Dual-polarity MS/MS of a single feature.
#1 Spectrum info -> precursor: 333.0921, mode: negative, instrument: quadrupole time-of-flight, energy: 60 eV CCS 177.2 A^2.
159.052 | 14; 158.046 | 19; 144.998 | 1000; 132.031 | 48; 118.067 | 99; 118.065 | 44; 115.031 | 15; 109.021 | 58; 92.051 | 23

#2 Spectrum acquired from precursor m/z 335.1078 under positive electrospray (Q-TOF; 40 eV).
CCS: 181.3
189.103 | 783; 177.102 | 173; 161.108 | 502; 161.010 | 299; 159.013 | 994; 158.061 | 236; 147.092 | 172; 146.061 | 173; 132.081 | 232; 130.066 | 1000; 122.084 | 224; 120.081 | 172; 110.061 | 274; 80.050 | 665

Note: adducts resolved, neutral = 334.0994 from 333.0921 as [M-H]-; 334.1005 from 335.1078 as [M+H]+.
Elemental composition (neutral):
C16H16ClFN4O
Give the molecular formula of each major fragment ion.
from the [M+H]+ precursor, 189.103 C11H13N2O+; 159.013 C6H5ClFN2+; 158.061 C10H8NO+; 110.061 C6H8NO+; 80.050 C5H6N+
Give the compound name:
(4S,5R)-4-{[(5-chloro-3-fluoropyridin-2-yl)amino]methyl}-1-methyl-5-(pyridin-4-yl)pyrrolidin-2-one
2D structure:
CN1C(=O)CC(CNc2ncc(Cl)cc2F)C1c1ccncc1
